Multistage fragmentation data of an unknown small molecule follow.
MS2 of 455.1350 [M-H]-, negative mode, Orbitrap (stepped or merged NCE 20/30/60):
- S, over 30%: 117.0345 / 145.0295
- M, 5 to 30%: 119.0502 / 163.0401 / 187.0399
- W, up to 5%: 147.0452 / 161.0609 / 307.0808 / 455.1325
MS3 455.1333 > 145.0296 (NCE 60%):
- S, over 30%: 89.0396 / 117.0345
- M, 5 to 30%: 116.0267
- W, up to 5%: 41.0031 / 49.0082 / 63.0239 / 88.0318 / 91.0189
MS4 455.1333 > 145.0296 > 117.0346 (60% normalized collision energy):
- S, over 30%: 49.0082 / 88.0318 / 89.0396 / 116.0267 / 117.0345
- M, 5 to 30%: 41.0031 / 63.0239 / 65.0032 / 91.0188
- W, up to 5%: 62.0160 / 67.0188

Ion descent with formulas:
C24H23O9- -(C15H18O7)-> C9H5O2- -(CO)-> C8H5O-
Question: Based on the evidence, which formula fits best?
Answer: C24H24O9
Question: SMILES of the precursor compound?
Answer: C(=Cc1ccccc1)C(=O)OC1OC(COC(=O)C=Cc2ccc(O)cc2)C(O)C(O)C1O
Question: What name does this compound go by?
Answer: 1-O-Cinnamoyl-6-O-p-coumaroyl-b-D-glucopyranose
